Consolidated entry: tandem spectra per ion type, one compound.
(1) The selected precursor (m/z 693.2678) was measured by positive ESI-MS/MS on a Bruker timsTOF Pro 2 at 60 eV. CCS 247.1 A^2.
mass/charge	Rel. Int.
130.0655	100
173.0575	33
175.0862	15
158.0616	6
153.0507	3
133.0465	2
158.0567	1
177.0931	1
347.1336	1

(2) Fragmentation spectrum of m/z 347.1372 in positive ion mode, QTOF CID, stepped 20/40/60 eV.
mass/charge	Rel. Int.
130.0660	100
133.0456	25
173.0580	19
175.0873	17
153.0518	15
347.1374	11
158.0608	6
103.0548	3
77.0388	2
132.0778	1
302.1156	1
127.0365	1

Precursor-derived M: 346.1303 from 693.2678 as [2M+H]+; 346.1299 from 347.1372 as [M+H]+.
FORMULA	C19H17F3N2O
FRAGMENTS	from the [2M+H]+ precursor, 175.0862 C10H11N2O+; 173.0575 C9H8F3+; 130.0655 C9H8N+
SMILES	CC(NC(=O)Cc1c[nH]c2ccccc12)c1ccc(C(F)(F)F)cc1
